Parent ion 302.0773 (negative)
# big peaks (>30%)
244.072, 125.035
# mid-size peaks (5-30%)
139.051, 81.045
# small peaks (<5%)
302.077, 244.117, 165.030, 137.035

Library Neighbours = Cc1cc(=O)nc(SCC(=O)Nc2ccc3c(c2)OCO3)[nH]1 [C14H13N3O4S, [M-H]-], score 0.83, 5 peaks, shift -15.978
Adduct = [M-H]-
Formula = C14H13N3O5
Groups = ester, amide, benzene ring, pyrazole
Smiles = Cc1cc(C(=O)OCC(=O)Nc2ccc3c(c2)OCO3)n[nH]1
Instrument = Orbitrap ID-X
Collision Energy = NCE 20
